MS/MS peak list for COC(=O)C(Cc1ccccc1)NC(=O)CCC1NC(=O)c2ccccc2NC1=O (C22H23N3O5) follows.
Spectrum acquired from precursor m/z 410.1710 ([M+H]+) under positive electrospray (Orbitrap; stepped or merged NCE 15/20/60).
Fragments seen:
84.0443 293
103.0542 26
120.0808 539
121.0648 37
148.0393 74
158.0600 32
180.1019 999
185.0710 127
186.0550 298
231.0763 516
